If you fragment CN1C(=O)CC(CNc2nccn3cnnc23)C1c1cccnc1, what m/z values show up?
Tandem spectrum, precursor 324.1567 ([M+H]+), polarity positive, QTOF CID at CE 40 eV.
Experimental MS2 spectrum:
30-100%: m/z 121.0514 [C5H5N4+] 148.0626 [C6H6N5+] 177.1030 [C10H13N2O+] 184.0763
5-30%: m/z 117.0578 [C8H7N+] 118.0658 [C8H8N+] 119.0718 [C8H9N+] 130.0657 [C9H8N+] 132.0813 [C9H10N+] 146.0606 [C9H8NO+] 156.0818
